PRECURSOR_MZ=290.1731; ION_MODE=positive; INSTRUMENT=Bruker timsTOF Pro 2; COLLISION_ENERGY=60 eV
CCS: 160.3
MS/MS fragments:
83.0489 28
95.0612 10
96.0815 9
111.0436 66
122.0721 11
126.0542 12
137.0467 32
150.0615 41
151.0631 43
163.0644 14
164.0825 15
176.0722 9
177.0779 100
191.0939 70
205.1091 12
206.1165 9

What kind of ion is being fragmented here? [M+H]+. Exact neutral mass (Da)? 289.1651. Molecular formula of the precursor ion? C13H20N7O+. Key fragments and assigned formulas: 191.0939 C9H11N4O+; 177.0779 C8H9N4O+; 164.0825 C8H10N3O+; 151.0631 C6H7N4O+; 137.0467 C5H5N4O+. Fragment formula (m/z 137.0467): C5H5N4O+. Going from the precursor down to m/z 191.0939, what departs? C4H9N3. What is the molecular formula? C13H19N7O. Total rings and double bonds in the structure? 8. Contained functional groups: methoxy, aniline nitrogen, piperidine, pyrimidine. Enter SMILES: COc1c(N)ncnc1N1CCC(Cn2cnnc2)CC1.
